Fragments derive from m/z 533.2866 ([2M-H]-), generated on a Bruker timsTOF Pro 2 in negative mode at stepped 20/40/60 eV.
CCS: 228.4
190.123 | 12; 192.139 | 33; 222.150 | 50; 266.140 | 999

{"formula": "C14H21NO4", "smiles": "CCC1(C(=O)N2CCC3(CC2)CC3C(=O)O)COC1"}
